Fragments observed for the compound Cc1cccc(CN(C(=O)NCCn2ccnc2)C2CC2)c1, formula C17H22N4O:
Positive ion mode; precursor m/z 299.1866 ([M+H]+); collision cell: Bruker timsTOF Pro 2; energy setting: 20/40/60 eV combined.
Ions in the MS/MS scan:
(77.0385 9) (79.0542 10) (103.0545 7) (105.0701 98) (145.1017 3) (231.1500 100) (299.1867 5)
CCS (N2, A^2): 164.2
